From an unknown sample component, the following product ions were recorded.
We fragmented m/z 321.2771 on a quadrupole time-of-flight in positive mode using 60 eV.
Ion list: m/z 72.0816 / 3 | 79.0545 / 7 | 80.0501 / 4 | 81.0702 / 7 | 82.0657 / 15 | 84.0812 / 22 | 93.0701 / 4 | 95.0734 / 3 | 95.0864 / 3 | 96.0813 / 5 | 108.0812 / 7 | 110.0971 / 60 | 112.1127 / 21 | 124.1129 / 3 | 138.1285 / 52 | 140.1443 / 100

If [M+H]+ is correct, the neutral compound is 321.2771 - 1.0073 = 320.2698 Da.
There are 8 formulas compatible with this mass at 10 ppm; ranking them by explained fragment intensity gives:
C17H32N6 +3.1 ppm, 100%
C14H33FN6O -0.5 ppm, 48%
C14H36N6S -7.5 ppm, 46%
We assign C17H32N6, which fits the MS/MS peaks best (+3.1 ppm; RDBE = 5).
The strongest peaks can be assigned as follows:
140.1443 C9H18N+, loss of C8H15N5
138.1285 C9H16N+, loss of C8H17N5
112.1127 C7H14N+, loss of C10H19N5
110.0971 C7H12N+, loss of C10H21N5
108.0812 C7H10N+, loss of C10H23N5
84.0812 C5H10N+, loss of C12H23N5; tetrahydropyridinium (piperidine type)
82.0657 C5H8N+, loss of C12H25N5
81.0702 C6H9+, loss of C11H24N6
79.0545 C6H7+, loss of C11H26N6
Structural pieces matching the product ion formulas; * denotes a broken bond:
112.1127 *CN1CCCCC1C
110.0971 *CN1CCCCC1C
81.0702 *CCCCC(*)C
ID: CC1CCCCN1CCC1CCN(C(C)c2nnnn2C)CC1  FORMULA: C17H32N6
Remember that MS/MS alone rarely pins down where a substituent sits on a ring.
